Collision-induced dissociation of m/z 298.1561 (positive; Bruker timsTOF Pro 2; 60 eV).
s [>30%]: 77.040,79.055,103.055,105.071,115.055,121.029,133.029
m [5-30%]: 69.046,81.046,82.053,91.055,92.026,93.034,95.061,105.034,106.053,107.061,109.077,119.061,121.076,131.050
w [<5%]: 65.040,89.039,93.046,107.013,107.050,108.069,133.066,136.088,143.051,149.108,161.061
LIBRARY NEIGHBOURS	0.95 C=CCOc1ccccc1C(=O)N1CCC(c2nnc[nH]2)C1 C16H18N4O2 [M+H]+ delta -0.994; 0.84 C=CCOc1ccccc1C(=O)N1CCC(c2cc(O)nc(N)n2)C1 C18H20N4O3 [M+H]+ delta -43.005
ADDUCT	[M+H]+
NEUTRAL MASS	297.1477
FORMULA	C17H19N3O2
SMILES	C=CCOc1ccccc1C(=O)N1CCC(c2ncc[nH]2)C1
